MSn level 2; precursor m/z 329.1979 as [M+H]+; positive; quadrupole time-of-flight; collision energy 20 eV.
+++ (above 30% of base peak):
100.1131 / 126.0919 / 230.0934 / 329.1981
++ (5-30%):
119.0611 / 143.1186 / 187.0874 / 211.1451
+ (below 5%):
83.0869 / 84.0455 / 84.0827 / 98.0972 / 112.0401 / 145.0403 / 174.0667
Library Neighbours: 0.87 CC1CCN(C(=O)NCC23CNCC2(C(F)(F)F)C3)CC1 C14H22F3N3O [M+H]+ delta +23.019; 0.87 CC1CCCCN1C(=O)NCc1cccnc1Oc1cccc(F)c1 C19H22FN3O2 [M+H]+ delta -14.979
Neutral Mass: 328.1899
Candidate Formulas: C18H24N4O2 (+2.1 ppm), C16H29N2O3P (-2.9 ppm), C13H25ClN8 (+4.7 ppm), C10H29ClN8S (-5.5 ppm); 29 CHNOPSFCl formulas within 10 ppm
Formula: C18H24N4O2
Fragments: 230.0934 C12H12N3O2+; 126.0919 C7H12NO+; 100.1131 C6H14N+
Groups: urea; benzene ring; piperidine
Name: 3-methyl-N-[2-(3-phenyl-1,2,4-oxadiazol-5-yl)propyl]piperidine-1-carboxamide
Smiles: CC1CCCN(C(=O)NCC(C)c2nc(-c3ccccc3)no2)C1
